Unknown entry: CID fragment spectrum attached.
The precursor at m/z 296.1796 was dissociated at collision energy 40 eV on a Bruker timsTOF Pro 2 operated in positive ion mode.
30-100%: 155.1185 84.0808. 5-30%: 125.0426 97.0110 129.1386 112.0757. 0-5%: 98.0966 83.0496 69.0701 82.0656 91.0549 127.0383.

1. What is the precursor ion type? [M+H]+
2. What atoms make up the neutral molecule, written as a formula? C15H25N3OS
3. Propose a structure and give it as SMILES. CC(CNC(=O)N1CCC(CN(C)C)C1)c1cccs1
